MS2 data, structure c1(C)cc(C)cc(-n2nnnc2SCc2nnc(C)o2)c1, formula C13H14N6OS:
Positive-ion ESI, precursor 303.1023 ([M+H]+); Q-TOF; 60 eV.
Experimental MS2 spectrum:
77.0388 = 59 C6H5+
91.0545 = 56 C7H7+
101.0171 = 37 C3H5N2S+
103.0544 = 27 C8H7+
104.0494 = 39
105.0701 = 42 C8H9+
118.0652 = 63
131.0606 = 100
136.0214 = 41
145.0761 = 96
163.0329 = 86
177.0481 = 74
Ion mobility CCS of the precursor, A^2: 171.7
